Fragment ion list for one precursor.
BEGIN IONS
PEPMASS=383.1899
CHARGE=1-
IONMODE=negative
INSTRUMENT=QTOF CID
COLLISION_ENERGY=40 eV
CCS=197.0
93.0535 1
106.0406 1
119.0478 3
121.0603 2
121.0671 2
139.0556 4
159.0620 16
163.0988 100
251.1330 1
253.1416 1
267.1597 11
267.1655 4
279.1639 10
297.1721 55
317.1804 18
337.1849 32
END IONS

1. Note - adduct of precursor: [M+HCOO]-
2. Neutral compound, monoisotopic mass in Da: 338.1918
3. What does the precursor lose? CH2O2 (formic acid from the adduct) to 337.1849
4. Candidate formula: C17H24F2N4O
5. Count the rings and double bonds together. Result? 7
6. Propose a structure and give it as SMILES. C1C(F)(F)CC12CC(CO)(CNc1cc(N3CCCC3)ncn1)C2
